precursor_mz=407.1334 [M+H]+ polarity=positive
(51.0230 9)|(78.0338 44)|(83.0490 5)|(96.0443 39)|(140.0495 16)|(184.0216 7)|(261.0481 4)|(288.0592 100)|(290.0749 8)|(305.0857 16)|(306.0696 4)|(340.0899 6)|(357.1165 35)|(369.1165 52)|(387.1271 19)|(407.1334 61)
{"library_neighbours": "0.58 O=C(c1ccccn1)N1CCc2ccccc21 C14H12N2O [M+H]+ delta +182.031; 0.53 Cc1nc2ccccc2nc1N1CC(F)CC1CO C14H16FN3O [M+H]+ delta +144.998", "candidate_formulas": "C22H19FN4OS (-0.6 ppm), C12H24ClFN4O8 (-1.3 ppm), C17H19F5N4S (+2.6 ppm), C10H24Cl2N8O5 (+3.6 ppm); 90 CHNOPSFCl formulas within 5 ppm", "formula": "C22H19FN4OS", "fragments": "369.1165 C22H17N4S+, 357.1165 C21H17N4S+, 288.0592 C17H10N3S+, 96.0443 C5H6NO+, 78.0338 C5H4N+", "smiles": "c1ccccc1-c1csc2nc(-c3ccccn3)nc(N3CCC(F)(CO)C3)c12", "instrument": "Orbitrap ID-X, MSn scans merged into one pseudo-MS2", "collision_energy": "stepped or merged NCE 20/40/45/60"}
